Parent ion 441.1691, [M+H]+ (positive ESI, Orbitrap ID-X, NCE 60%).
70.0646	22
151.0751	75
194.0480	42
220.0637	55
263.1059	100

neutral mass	440.1615
formula	C23H25ClN4O3
precursor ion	C23H26ClN4O3+
fragments	263.1059 C13H16ClN4+, 220.0637 C11H11ClN3+, 194.0480 C9H9ClN3+, 151.0751 C9H11O2+, 70.0646 C4H8N+
smiles	COc1ccc(CC(=O)N2CCN(c3nccn3-c3cccc(Cl)c3)CC2)cc1OC
